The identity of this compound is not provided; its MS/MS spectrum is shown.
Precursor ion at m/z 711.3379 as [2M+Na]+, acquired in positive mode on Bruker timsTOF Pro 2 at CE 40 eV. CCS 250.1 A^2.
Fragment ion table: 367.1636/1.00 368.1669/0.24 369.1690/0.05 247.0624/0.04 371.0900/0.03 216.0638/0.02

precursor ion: C38H48N4NaO8+
fragments: 367.1636 C19H24N2NaO4+
formula: C19H24N2O4
smiles: Cc1ccccc1C(=O)NCC(=O)N1C(C(=O)O)CC2CCCCC21
